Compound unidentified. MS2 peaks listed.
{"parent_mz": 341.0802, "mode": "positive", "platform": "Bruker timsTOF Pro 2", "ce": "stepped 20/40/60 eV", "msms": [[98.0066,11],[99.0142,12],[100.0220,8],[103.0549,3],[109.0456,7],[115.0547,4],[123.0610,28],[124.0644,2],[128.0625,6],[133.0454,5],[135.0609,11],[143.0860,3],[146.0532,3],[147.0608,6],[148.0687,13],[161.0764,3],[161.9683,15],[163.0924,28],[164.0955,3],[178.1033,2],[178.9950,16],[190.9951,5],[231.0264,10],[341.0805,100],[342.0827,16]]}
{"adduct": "[M+H]+", "neutral_mass": "340.0715", "precursor_ion": "C15H18FN2O2S2+", "fragments": "163.0924 C11H12F+, 161.9683 C4H4NO2S2+, 148.0687 C10H9F+, 123.0610 C8H8F+, 99.0142 C4H5NS+", "diagnostic_ions": "109.0456 = fluorobenzyl", "formula": "C15H17FN2O2S2", "rdbe": "8", "groups": "sulfonamide; benzene ring; pyrrolidine; thiazole; aryl fluoride", "smiles": "Cc1ncc(S(=O)(=O)N2CCCC2c2ccc(F)cc2C)s1"}
